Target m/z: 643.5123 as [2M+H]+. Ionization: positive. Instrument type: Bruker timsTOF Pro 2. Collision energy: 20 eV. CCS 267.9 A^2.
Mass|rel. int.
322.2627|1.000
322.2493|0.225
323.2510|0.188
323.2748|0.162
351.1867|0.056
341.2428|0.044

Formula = C17H31N5O
